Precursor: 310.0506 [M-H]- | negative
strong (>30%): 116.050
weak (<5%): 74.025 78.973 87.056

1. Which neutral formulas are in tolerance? C12H13N3O5S (+0.9 ppm), C9H14FN3O6S (-2.8 ppm), C10H15FNO7P (+2.8 ppm), C9H11F2N3O7 (+4.4 ppm), C18H8F3NO (+6.7 ppm); 68 CHNOPSFCl formulas within 10 ppm
2. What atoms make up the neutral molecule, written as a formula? C12H13N3O5S
3. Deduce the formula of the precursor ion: C12H12N3O5S-
4. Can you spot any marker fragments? 74.025 = glycinate
5. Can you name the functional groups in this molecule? carboxylic acid; amide; nitrile; sulfonamide; benzene ring
6. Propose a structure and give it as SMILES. N#Cc1ccc(CS(=O)(=O)NCC(=O)NCC(=O)O)cc1
7. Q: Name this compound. 2-{2-[(4-cyanophenyl)methanesulfonamido]acetamido}acetic acid
8. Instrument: Bruker timsTOF Pro 2
9. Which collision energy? 60 eV
10. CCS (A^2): 166.8
